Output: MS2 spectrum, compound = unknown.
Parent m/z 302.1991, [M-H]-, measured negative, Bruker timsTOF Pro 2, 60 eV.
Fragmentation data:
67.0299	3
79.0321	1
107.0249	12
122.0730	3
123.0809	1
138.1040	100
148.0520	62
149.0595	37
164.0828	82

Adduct [M-H]- -> M = 302.1991 + 1.0073 = 303.2064 Da
Q: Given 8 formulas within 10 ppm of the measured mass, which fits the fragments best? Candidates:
C16H25N5O +1.5 ppm, 100%
C13H26FN5O2 -2.2 ppm, 36%
C14H30N3O2P -3.9 ppm, 36%
C11H25F4N5 +5.8 ppm, 48%
On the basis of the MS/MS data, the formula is C16H25N5O (+1.5 ppm; 7 rings and double bonds).
Working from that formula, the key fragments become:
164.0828 C8H10N3O-, loss of C8H14N2
138.1040 C7H12N3-, loss of C9H12N2O
107.0249 C5H3N2O-, loss of C11H21N3
67.0299 C3H3N2-, loss of C13H21N3O
With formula C16H25N5O, the structure that explains the spectrum is CC(C)(C)c1cc(NC(=O)Cn2cccn2)n(C(C)(C)C)n1.
